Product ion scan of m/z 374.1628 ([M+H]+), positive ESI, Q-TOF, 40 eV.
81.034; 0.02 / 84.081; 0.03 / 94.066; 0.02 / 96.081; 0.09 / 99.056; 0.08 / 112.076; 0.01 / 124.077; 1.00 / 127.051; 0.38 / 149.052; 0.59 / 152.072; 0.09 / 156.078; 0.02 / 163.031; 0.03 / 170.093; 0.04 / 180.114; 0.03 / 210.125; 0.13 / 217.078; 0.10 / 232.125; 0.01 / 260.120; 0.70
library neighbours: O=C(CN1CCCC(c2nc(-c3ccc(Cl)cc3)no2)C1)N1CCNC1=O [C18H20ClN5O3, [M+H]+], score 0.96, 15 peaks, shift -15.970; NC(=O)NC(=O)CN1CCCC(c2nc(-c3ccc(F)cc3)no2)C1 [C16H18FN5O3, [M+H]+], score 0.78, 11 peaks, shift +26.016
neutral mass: 373.1550
formula: C18H20FN5O3
precursor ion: C18H21FN5O3+
fragments: 260.120 C14H15FN3O+; 217.078 C12H10FN2O+; 149.052 C8H6FN2+; 99.056 C4H7N2O+; 96.081 C6H10N+
diagnostic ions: 84.081 = tetrahydropyridinium (piperidine type)
name: 1-(2-{3-[3-(4-fluorophenyl)-1,2,4-oxadiazol-5-yl]piperidin-1-yl}acetyl)imidazolidin-2-one
smiles: O=C(CN1CCCC(c2nc(-c3ccc(F)cc3)no2)C1)N1CCNC1=O
